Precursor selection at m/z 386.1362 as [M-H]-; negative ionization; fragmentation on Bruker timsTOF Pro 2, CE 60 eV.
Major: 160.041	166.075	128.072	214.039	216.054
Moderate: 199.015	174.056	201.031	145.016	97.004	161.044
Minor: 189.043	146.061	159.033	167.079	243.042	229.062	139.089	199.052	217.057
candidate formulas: C19H21N3O6 (+1.1 ppm), C21H26NO2PS (+3.3 ppm), C18H24F2NO4P (+6.1 ppm), C12H26N3O9P (+7.3 ppm); 107 CHNOPSFCl formulas within 10 ppm
formula: C19H21N3O6
fragments: 201.031 C10H5N2O3-; 199.015 C10H3N2O3-; 174.056 C10H8NO2-; 166.075 C8H10N2O2-; 160.041 C9H6NO2-; 159.033 C9H5NO2-; 146.061 C9H8NO-; 128.072 C6H10NO2-
smiles: CN(CC(=O)N1CCCC(C(=O)O)C1)C(=O)c1ccc2c(c1)C(=O)N(C)C2=O
